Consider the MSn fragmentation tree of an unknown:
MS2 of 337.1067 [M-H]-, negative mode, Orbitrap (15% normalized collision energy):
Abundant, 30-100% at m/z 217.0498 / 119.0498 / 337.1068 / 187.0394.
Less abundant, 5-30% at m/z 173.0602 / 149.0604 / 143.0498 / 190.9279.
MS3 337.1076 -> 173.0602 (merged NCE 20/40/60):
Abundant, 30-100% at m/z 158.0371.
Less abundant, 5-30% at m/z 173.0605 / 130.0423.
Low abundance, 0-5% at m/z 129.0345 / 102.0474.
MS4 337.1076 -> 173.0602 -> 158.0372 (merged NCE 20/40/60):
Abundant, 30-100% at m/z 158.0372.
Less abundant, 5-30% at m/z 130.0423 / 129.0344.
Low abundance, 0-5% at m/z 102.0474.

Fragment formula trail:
C20H17O5- -(C9H8O3)-> C11H9O2- -(CH3)-> C10H6O2-
FORMULA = C20H18O5
CLASS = Diarylheptanoids / Linear diarylheptanoids
NP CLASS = Shikimates and Phenylpropanoids; Diarylheptanoids
SMILES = COc1cc(C=CC(=O)CC(=O)C=Cc2ccc(O)cc2)ccc1O
NAME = Demethoxycurcumin
MAIN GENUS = Curcuma
